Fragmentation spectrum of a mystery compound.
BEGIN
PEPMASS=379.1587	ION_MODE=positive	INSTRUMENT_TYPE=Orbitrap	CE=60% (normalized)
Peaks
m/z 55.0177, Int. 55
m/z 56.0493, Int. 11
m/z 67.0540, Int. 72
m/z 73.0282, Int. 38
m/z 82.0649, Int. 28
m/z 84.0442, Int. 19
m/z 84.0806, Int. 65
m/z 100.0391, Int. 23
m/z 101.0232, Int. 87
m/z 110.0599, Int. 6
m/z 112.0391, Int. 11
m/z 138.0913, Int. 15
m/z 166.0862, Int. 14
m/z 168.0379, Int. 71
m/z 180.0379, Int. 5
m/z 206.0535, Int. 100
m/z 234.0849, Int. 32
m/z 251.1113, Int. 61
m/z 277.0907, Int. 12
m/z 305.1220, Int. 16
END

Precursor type [M+H]+; M(neutral) = 379.1587 - 1.0073 = 378.1514 Da.
Formula: C15H21F3N4O4, -0.2 ppm, RDBE 6 (one of 56 candidates at 5 ppm).
Fragment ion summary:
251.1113 C9H14F3N4O+, loss of C6H8O3
234.0849 C9H11F3N3O+, loss of C6H11NO3
206.0535 C7H7F3N3O+, loss of C8H15NO3
168.0379 C4H5F3N3O+, loss of C11H17NO3
101.0232 C4H5O3+, loss of C11H17F3N4O
84.0806 C5H10N+, loss of C10H12F3N3O4; tetrahydropyridinium (piperidine type)
73.0282 C3H5O2+, loss of C12H17F3N4O2
67.0540 C5H7+, loss of C10H15F3N4O4
55.0177 C3H3O+, loss of C12H19F3N4O3
We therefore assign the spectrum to C1CN(C(=O)CCC(=O)OCC)CCC1n1nc(C(F)(F)F)n(C)c1=O, a compound of formula C15H21F3N4O4.
